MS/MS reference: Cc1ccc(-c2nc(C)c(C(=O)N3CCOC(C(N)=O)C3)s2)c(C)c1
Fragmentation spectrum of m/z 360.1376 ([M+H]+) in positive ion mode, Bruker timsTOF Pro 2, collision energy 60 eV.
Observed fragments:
149.0425 (999), 132.0813 (815), 202.0691 (485, C12H12NS+), 70.9950 (316), 134.0191 (211), 86.0598 (135, C4H8NO+), 161.0419 (122), 187.0454 (114, C11H9NS+), 117.0580 (114), 230.0638 (106, C13H12NOS+), 158.0966 (83), 204.0848 (70, C12H14NS+), 151.0385 (69), 217.0916 (57), 105.0707 (41, C8H9+), 128.0625 (39)
